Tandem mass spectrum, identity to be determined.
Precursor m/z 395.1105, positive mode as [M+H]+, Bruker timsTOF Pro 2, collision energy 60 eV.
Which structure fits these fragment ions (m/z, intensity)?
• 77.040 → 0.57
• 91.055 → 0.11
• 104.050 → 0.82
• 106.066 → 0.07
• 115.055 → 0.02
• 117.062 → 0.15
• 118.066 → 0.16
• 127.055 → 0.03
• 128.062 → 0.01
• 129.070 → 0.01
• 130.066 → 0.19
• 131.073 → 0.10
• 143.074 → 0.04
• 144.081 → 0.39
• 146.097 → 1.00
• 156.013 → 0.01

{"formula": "C18H22N2O4S2", "smiles": "CS(=O)(=O)c1ccc(NC2CCN(c3ccccc3)C2)c(S(C)(=O)=O)c1"}
